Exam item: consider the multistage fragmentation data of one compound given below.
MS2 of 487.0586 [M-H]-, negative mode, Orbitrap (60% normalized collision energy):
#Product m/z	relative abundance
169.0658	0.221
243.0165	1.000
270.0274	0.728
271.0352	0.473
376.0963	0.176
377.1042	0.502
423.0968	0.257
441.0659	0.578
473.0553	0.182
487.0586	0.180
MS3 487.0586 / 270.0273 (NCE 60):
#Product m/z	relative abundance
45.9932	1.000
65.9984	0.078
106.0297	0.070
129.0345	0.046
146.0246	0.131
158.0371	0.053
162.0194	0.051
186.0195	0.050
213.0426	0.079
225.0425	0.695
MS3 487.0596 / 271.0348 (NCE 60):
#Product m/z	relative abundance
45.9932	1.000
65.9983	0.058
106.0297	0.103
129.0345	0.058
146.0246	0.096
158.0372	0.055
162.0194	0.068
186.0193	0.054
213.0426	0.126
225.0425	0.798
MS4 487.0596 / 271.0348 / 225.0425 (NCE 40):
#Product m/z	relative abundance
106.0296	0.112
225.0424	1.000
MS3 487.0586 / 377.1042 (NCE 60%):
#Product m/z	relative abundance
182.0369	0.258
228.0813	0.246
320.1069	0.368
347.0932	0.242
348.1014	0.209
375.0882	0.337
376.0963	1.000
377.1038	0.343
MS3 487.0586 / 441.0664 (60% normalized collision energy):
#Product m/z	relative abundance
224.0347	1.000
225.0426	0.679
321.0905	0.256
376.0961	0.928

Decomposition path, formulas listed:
C25H15N2O7S-, minus C12H9O2S gives C13H6N2O5-
C25H15N2O7S-, minus C12H8O2S gives C13H7N2O5-, minus NO2 gives C13H7NO3-
C25H15N2O7S-, minus NO2 gives C25H15NO5S-
- Formula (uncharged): C25H16N2O7S
- Give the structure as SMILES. c1(S(=O)(=O)Nc2cc(O)c3c(=O)c4cc([N+](=O)[O-])ccc4oc3c2)ccc(-c2ccccc2)cc1
- Give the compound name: PGAM1-IN-2
